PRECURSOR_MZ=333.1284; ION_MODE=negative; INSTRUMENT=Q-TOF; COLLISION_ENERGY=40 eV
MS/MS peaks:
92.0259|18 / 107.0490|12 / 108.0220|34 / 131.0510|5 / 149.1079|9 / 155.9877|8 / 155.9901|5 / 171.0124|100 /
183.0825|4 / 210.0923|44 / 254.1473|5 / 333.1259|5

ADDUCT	[M-H]-
FORMULA	C17H22N2O3S
SMILES	COc1ccc(S(=O)(=O)Nc2cc(CN(C)C)ccc2C)cc1
